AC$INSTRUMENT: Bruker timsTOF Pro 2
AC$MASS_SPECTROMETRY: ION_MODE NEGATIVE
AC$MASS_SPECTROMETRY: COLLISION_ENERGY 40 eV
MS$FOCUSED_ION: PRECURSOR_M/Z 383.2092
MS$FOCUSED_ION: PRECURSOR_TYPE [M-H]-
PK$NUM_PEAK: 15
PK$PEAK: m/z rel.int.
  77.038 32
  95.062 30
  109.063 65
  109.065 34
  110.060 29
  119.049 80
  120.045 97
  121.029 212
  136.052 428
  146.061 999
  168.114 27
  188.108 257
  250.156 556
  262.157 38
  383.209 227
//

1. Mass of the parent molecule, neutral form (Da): 384.2161
2. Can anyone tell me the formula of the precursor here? C21H27N4O3-
3. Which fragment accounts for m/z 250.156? C13H20N3O2-
4. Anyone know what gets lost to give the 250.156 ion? C8H7NO
5. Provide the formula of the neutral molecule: C21H28N4O3
6. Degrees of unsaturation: 10
7. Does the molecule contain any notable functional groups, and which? amide; methoxy; benzene ring; piperidine; pyrazole
8. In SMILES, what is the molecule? COCCn1nc(C)c(NC(=O)C2CCCN(C(=O)c3ccccc3)C2)c1C
9. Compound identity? 1-benzoyl-N-[1-(2-methoxyethyl)-3,5-dimethyl-1H-pyrazol-4-yl]piperidine-3-carboxamide
